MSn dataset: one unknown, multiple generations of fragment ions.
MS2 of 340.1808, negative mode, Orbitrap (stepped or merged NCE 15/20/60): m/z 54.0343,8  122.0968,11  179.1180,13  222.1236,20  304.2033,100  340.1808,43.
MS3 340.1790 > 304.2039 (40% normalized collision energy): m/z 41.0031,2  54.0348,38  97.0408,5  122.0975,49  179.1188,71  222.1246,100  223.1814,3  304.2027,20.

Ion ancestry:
C17H27ClN3O2- -(ClH)-> C17H26N3O2-
{"adduct": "[M+Cl]-", "formula": "C17H27N3O2", "smiles": "CNc1cc(=O)n(C2CCCCC2)c(=O)n1C1CCCCC1", "name": "1,3-dicyclohexyl-6-(methylamino)-2,4(1H,3H)-pyrimidinedione"}
